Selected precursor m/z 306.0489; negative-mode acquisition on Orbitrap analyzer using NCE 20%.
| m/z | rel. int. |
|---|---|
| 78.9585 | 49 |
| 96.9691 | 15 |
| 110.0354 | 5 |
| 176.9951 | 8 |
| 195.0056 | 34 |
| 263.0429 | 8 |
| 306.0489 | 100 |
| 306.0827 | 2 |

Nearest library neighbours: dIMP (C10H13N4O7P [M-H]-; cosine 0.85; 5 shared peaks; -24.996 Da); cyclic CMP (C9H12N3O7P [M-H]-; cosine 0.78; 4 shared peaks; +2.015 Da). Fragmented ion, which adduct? [M-H]-. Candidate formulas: C12H19ClNO2PS (-0.3 ppm), C13H19Cl2NOS (-0.9 ppm), C8H16ClF2N3O3S (-2.3 ppm), C9H14N3O7P (-2.5 ppm), C7H13F4N5S2 (+4.3 ppm); 31 CHNOPSFCl formulas within 5 ppm. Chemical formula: C9H14N3O7P. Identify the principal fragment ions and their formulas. 263.0429 C8H12N2O6P-, 195.0056 C5H8O6P-, 176.9951 C5H6O5P-, 96.9691 H2O4P-, 78.9585 O3P-. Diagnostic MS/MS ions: 96.9691 = dihydrogen phosphate; 78.9585 = metaphosphate. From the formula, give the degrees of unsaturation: 5. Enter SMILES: Nc1ccn(C2CC(O)C(COP(=O)(O)O)O2)c(=O)n1. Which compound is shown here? [(2R,3S,5R)-3-hydroxy-5-(2-hydroxy-4-iminopyrimidin-1-yl)oxolan-2-yl]methyl dihydrogen phosphate. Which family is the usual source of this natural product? Enterobacteriaceae.
